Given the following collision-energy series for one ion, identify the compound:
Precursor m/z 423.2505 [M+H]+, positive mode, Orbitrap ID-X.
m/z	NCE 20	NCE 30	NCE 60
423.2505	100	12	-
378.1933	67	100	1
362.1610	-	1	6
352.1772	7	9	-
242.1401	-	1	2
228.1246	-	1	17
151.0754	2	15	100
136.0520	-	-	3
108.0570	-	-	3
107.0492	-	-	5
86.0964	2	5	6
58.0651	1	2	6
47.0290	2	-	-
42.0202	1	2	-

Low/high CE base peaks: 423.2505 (C23H31N6O2+) / 151.0754 (C9H11O2+).
FORMULA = C23H30N6O2
SMILES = COc1ccc(Cc2nc3c4c(C)c(C)n(CCCN(C)C)c4ncn3n2)cc1OC
